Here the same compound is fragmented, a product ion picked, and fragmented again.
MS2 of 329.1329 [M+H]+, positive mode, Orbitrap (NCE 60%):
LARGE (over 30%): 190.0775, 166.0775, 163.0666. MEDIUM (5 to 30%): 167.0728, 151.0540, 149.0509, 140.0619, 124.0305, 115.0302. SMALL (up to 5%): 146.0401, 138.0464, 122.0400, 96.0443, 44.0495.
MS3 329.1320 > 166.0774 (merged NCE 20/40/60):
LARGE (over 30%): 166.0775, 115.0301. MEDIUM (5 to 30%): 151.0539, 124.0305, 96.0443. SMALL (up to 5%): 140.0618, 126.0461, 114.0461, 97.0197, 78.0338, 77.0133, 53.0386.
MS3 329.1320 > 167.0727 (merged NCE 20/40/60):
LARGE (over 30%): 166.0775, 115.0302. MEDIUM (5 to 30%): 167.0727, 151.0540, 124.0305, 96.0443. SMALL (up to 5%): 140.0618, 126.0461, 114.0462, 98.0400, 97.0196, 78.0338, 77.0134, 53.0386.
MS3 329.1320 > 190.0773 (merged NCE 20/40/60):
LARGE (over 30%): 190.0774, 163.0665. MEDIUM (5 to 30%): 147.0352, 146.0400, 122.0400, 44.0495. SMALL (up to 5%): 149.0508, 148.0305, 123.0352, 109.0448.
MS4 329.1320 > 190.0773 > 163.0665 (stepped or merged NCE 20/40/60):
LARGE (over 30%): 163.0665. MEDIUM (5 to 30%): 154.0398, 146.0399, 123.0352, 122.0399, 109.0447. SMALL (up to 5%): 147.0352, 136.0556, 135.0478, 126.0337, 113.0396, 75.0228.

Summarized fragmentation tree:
C16H15F2N6+ -(C8H6FN3)-> C8H9FN3+
C16H15F2N6+ -(C9H7FN2)-> C7H8FN4+
C16H15F2N6+ -(C6H6FN3)-> C10H9FN3+ -(CHN)-> C9H8FN2+
1. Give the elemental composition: C16H14F2N6
2. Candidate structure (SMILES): n1cc(F)cnc1N1CCN(c2ncnc3ccc(F)cc23)CC1
